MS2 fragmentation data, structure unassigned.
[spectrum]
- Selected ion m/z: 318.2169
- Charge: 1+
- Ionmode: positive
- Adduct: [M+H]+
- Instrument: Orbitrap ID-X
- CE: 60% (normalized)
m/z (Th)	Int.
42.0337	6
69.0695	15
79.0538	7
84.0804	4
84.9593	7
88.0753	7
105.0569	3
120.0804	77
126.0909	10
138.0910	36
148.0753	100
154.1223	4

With [M+H]+ as the ion type, we get M = 318.2169 - 1.0073 = 317.2096.
Only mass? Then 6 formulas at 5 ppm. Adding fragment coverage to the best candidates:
C13H28ClN7 +0.5 ppm, 48%
C8H25F2N9O2 -1.0 ppm, 3%
C18H27N3O2 -2.2 ppm, 97%
C11H24FN9O +2.6 ppm, 61%
C11H27N9S -4.4 ppm, 40%
Formula C18H27N3O2 matches the most product ion signal (-2.2 ppm, 7 rings plus double bonds).
Here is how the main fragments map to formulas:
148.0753 C9H10NO+, loss of C9H18N2O
138.0910 C8H12NO+, loss of C10H16N2O
126.0909 C7H12NO+, loss of C11H16N2O
120.0804 C8H10N+, loss of C10H18N2O2
88.0753 C4H10NO+, loss of C14H18N2O
79.0538 C6H7+, loss of C12H21N3O2
69.0695 C5H9+, loss of C13H19N3O2
ID: CN(C)c1cccc(C(=O)NCC2(N3CCOCC3)CCC2)c1  FORMULA: C18H27N3O2
